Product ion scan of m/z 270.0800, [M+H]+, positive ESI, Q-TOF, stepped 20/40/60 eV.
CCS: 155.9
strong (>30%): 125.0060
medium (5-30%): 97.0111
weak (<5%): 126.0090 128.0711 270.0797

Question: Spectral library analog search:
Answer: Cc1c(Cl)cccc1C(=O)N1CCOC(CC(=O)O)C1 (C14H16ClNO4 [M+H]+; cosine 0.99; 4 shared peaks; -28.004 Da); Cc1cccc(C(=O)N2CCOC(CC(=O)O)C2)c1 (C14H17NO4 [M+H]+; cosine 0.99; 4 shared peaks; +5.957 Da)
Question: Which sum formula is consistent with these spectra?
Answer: C12H15NO4S
Question: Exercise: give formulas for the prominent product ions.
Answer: 128.0711 C6H10NO2+; 125.0060 C6H5OS+; 97.0111 C5H5S+
Question: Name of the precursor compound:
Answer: 2-[4-(5-methylthiophene-2-carbonyl)morpholin-2-yl]acetic acid
Question: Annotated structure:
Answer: Cc1ccc(C(=O)N2CCOC(CC(=O)O)C2)s1
